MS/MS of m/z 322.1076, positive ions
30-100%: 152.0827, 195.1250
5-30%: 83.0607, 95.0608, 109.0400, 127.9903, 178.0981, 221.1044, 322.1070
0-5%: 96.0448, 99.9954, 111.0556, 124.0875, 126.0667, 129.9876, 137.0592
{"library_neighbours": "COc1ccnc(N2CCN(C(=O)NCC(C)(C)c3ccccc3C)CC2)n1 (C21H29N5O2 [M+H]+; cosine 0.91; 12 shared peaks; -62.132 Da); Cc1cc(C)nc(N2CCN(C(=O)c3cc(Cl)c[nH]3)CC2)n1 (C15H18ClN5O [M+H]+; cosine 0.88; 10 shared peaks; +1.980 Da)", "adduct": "[M+H]+", "formula": "C14H16ClN5O2", "precursor_ion": "C14H17ClN5O2+", "smiles": "COc1ccnc(N2CCN(C(=O)c3cc(Cl)c[nH]3)CC2)n1", "name": "2-[4-(4-chloro-1H-pyrrole-2-carbonyl)piperazin-1-yl]-4-methoxypyrimidine", "instrument": "Bruker timsTOF Pro 2", "collision_energy": "20/40/60 eV combined", "ccs": "174.4"}
